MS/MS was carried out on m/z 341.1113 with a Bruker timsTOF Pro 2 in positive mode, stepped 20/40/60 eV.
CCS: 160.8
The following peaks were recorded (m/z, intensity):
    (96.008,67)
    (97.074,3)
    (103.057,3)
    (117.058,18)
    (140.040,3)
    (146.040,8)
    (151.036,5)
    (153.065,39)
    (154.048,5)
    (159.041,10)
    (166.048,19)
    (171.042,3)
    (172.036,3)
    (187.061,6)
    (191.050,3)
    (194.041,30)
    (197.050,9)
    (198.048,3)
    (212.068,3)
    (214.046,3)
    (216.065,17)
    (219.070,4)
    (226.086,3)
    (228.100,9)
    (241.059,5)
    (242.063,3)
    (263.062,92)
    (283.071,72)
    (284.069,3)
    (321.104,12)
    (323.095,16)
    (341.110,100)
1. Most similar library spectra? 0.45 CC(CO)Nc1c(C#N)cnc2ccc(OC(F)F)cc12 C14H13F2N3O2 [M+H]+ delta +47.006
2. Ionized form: [M+H]+
3. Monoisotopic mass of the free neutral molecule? 340.1035
4. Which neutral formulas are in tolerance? C16H15F3N2O3 (+1.6 ppm), C8H19F3N4O5S (+3.5 ppm), C21H21ClS (-3.6 ppm), C16H18ClF5 (+6.8 ppm), C22H13FN2O (+8.3 ppm); 87 CHNOPSFCl formulas within 10 ppm
5. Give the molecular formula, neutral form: C16H15F3N2O3
6. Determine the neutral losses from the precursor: FH (hydrogen fluoride) to 321.104
7. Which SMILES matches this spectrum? CC1COC(c2cccc(C(F)(F)F)c2)CN1C(=O)c1ccon1
